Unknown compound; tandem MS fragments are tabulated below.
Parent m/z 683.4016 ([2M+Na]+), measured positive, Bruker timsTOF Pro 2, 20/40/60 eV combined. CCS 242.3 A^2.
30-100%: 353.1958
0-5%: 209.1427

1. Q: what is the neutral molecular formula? C18H26N4O2
2. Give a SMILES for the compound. COC1CN(CCOc2cc(C)ccc2C)CC1c1cn(C)nn1
